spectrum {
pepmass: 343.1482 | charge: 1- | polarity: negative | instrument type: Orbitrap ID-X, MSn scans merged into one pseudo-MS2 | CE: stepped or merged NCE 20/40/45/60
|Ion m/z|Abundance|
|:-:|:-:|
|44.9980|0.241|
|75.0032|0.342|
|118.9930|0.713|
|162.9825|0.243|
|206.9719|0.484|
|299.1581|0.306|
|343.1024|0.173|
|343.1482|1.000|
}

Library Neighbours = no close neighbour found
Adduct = [M-H]-
Formula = C19H24N2O2S
Fragments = 299.1581 C18H23N2S-; 44.9980 CHO2-
Groups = carboxylic acid, secondary amine, benzene ring, thiazole
Smiles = CC1(C)CCCCC1NCc1csc(-c2cccc(C(=O)O)c2)n1
